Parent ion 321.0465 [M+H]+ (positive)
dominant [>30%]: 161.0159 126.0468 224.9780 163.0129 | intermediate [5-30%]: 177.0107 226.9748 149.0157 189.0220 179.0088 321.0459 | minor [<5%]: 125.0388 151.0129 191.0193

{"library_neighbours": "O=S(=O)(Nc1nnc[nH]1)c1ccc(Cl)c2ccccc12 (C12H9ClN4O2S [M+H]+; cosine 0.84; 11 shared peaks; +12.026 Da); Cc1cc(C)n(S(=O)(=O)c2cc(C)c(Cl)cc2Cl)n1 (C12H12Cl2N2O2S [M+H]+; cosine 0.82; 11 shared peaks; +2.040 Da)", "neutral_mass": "320.0386", "candidate_formulas": "C8H4F4N8O2 (-0.3 ppm), C15H13ClN2O2S (+1.9 ppm), C13H9F5N2S (-4.5 ppm), C10H13ClF4N2OS (+5.9 ppm), C18H9FN2OS (-8.6 ppm); 94 CHNOPSFCl formulas within 10 ppm", "formula": "C15H13ClN2O2S", "precursor_ion": "C15H14ClN2O2S+", "fragments": "224.9780 C10H6ClO2S+; 161.0159 C10H6Cl+; 126.0468 C10H6+", "smiles": "c1(S(=O)(=O)n2nc(C)cc2C)ccc(Cl)c2ccccc12", "instrument": "Bruker timsTOF Pro 2", "collision_energy": "20/40/60 eV combined", "ccs": "164.3"}
